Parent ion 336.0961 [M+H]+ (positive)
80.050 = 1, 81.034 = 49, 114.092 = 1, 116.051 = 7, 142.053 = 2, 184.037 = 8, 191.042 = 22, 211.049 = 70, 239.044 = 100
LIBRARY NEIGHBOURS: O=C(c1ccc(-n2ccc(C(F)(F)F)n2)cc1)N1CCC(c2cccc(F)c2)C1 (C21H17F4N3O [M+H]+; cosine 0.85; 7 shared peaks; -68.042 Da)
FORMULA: C16H12F3N3O2
PRECURSOR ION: C16H13F3N3O2+
SMILES: O=C(NCc1ccoc1)c1cccc(-n2nccc2C(F)(F)F)c1
INSTRUMENT: Bruker timsTOF Pro 2
COLLISION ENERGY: 40 eV
CCS: 174.3
